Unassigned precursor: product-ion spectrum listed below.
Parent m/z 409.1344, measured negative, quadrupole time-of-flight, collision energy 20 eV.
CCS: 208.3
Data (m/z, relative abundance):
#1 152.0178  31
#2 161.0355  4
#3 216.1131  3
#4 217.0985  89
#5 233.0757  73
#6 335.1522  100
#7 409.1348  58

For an [M-H]- ion, the uncharged species has mass 409.1344 + 1.0073 = 410.1417 Da.
Elemental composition C21H22N4O3S (+1.0 ppm, RDBE 13), picked from 179 formulas within 10 ppm.
Diagnostic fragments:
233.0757 C12H13N2OS-, loss of C9H8N2O2
161.0355 C8H5N2O2-, loss of C13H16N2OS
Proposed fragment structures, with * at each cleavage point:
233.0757 *Sc1nc2ccccc2c(=O)n1CC(C)C
161.0355 *C(=O)Nc1ccc(C(N)=O)cc1
So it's CC(C)Cn1c(SCC(=O)Nc2ccc(C(N)=O)cc2)nc2ccccc2c1=O, which fits C21H22N4O3S.
